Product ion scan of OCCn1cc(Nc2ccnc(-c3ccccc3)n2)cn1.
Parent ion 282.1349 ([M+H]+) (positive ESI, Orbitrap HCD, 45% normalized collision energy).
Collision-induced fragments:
**Strong (>30%)** 179.0927 / 282.1351 / 135.0664 / 238.1087 / 104.0493 / 184.0869
**Medium (5-30%)** 211.0979 / 172.0870
